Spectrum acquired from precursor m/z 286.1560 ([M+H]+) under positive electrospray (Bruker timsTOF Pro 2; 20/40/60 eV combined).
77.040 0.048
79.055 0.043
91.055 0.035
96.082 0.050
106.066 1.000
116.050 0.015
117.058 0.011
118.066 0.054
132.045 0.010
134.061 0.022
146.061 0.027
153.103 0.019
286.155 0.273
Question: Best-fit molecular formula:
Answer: C16H19N3O2
Question: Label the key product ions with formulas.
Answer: 118.066 C8H8N+, 106.066 C7H8N+, 96.082 C6H10N+
Question: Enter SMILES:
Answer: CCC(C#N)(CC)C(=O)N1CC(=O)Nc2ccccc2C1
